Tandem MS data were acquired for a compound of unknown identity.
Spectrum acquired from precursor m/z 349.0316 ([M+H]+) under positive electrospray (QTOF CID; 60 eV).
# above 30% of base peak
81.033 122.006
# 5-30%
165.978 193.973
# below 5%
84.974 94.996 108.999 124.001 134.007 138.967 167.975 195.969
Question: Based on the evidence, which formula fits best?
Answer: C15H12N2O4S2
Question: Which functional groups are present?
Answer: ester; amide; furan; thiophene; thiazole
Question: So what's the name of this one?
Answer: {[(furan-2-yl)methyl]carbamoyl}methyl 2-(thiophen-2-yl)-1,3-thiazole-4-carboxylate
Question: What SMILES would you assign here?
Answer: O=C(COC(=O)c1csc(-c2cccs2)n1)NCc1ccco1
